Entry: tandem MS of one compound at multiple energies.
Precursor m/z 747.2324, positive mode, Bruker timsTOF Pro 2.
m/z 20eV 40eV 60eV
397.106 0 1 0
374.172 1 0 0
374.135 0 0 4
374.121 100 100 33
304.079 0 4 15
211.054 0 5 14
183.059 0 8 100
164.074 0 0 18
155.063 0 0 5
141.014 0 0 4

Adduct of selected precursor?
[2M+H]+
Peak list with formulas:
183.059 C8H11N2OS+; 164.074 C6H14NO2S+
State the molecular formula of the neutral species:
C15H23N3O4S2
Candidate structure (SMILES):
CCN(C(=O)Cc1csc(NC(=O)C(C)C)n1)C1CCS(=O)(=O)C1
Common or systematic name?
N-(4-{[(1,1-dioxo-1lambda6-thiolan-3-yl)(ethyl)carbamoyl]methyl}-1,3-thiazol-2-yl)-2-methylpropanamide
